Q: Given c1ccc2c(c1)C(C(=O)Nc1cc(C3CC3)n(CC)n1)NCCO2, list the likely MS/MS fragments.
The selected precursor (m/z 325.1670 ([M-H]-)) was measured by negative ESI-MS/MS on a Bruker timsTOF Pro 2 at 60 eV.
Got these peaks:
**INTENSE** 122.0720 [C6H8N3-]
**MODERATE** 93.0338 [C6H5O-], 106.0445, 119.0505 [C8H7O-], 133.0666 [C9H9O-], 146.0244 [C8H4NO2-]
**FAINT** 132.0555 [C7H6N3-]
CCS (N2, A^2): 194.9
